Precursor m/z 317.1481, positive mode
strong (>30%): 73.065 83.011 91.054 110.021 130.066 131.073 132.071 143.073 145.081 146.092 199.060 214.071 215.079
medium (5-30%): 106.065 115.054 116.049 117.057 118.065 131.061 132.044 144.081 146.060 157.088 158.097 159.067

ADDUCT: [M+H]+
NEUTRAL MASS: 316.1399
FORMULA: C15H19F3N2O2
FRAGMENTS: 215.079 C10H10F3N2+; 214.071 C10H9F3N2+; 199.060 C10H8F3N+; 143.073 C10H9N+; 131.073 C9H9N+; 130.066 C9H8N+; 91.054 C7H7+; 73.065 C4H9O+
NAME: 2-methoxy-2-methyl-N-[2-(2,2,2-trifluoroethyl)-2,3-dihydro-1H-isoindol-4-yl]propanamide
SMILES: N1(CC(F)(F)F)Cc2cccc(NC(=O)C(C)(C)OC)c2C1
INSTRUMENT: Bruker timsTOF Pro 2
COLLISION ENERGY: 60 eV
CCS: 172.8
